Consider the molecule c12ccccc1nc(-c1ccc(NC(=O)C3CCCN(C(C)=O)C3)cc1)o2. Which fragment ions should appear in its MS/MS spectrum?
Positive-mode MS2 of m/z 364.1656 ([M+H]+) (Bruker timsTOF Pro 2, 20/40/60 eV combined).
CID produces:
84.081 51 C5H10N+
112.076 100 C6H10NO+
126.092 26 C7H12NO+
154.087 52 C8H12NO2+
211.087 39 C13H11N2O+
304.145 9 C19H18N3O+
346.155 2 C21H20N3O2+
364.166 53 C21H22N3O3+
Ion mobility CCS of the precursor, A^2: 193.0
